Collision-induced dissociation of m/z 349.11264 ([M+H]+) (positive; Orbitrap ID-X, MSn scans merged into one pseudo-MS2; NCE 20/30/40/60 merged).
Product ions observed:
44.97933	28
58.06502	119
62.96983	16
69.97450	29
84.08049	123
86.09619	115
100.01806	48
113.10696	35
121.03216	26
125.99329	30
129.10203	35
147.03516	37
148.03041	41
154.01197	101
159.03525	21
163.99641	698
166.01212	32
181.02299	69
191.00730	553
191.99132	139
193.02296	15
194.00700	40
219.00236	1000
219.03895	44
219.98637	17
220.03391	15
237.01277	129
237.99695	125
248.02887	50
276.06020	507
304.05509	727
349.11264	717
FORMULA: C16H17FN4O2S
SMILES: c1cc2nc(N(CCCN(C)C)C(=O)c3ccno3)sc2cc1F
